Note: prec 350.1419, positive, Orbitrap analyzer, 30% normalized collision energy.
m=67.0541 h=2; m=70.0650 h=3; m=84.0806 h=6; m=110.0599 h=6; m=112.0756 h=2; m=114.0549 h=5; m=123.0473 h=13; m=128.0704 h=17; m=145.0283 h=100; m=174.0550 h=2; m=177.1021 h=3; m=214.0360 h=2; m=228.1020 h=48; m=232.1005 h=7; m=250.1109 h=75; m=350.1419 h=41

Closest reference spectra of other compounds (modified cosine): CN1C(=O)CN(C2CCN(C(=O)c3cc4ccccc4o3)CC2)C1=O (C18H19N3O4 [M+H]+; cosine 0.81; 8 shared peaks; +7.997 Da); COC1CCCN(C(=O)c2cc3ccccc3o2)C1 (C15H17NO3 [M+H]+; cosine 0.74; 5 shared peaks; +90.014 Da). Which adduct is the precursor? [M+H]+. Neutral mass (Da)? 349.1348. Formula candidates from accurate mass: C18H23NO4S (-0.4 ppm), C9H25FN5O4PS (-0.8 ppm), C17H21FN3O2P (-2.6 ppm), C11H20FN7O3S (+4.0 ppm), C19H19N5S (-4.3 ppm); 32 CHNOPSFCl formulas within 5 ppm. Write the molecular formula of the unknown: C18H23NO4S. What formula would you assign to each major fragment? 232.1005 C10H18NO3S+; 228.1020 C14H14NO2+; 145.0283 C9H5O2+; 123.0473 C4H11O2S+; 110.0599 C6H8NO+; 84.0806 C5H10N+; 70.0650 C4H8N+. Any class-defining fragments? 84.0806 = tetrahydropyridinium (piperidine type). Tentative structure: CC(C)CS(=O)(=O)C1CCCN(C(=O)c2cc3ccccc3o2)C1.
